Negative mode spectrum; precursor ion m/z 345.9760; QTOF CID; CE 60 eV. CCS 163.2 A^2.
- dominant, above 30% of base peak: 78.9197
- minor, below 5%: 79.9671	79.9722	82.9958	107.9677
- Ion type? [M-H]-
- Neutral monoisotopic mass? 346.9827
- Which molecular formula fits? C12H14BrNO4S
- Groups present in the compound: carboxylic acid, amide, methoxy, pyrrolidine, thiophene, aryl bromide
- Tentative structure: COCC1(C(=O)O)CCCN1C(=O)c1sccc1Br
